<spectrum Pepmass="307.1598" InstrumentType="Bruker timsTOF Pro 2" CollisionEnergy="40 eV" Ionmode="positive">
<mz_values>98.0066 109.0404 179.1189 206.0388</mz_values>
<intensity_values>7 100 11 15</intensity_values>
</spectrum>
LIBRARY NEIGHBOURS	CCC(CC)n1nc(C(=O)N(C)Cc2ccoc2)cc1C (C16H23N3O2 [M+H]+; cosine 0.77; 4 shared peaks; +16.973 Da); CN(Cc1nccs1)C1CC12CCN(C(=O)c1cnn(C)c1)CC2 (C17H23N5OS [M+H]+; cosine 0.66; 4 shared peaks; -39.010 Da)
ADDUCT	[M+H]+
FORMULA	C15H22N4OS
SMILES	CCC(CC)n1nc(C(=O)N(C)Cc2cscn2)cc1C
